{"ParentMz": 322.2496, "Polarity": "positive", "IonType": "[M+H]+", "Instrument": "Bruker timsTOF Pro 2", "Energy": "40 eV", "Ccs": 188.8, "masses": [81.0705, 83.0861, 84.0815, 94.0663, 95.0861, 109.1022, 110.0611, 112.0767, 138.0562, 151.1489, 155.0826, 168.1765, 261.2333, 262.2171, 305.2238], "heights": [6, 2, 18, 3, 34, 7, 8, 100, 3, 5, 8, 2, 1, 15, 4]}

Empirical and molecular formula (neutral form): C18H31N3O2
Molecular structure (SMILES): NC(=O)N1CCC(C(=O)NC2CCC3(CCCCC3)CC2)CC1
